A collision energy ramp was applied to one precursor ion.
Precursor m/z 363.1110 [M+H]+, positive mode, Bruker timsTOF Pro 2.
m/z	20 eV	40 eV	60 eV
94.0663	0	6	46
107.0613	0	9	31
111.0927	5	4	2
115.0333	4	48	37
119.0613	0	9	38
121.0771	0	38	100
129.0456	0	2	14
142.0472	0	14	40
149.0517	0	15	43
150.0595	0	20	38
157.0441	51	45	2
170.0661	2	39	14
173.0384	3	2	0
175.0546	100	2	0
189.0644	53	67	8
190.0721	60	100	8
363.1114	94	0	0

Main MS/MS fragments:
189.0644 C8H8F3N2+
Formula:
C14H17F3N4O2S
Write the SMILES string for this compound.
CCn1cc(S(=O)(=O)Nc2ccccc2NCC(F)(F)F)nc1C
